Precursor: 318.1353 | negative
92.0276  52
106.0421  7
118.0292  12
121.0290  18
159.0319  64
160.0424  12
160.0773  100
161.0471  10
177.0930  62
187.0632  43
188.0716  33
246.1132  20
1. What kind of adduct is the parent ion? [M-H]-
2. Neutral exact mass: 319.1420
3. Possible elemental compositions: C17H21NO5 (+1.9 ppm), C12H22ClF4N3 (-4.0 ppm), C9H24Cl2FN7 (-8.9 ppm); 34 CHNOPSFCl formulas within 10 ppm
4. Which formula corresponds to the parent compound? C17H21NO5
5. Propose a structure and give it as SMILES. C1CC(C(=O)O)N(C(=O)c2ccc(OCC3CCCO3)cc2)C1
6. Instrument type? Bruker timsTOF Pro 2
7. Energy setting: 40 eV
8. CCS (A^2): 183.1
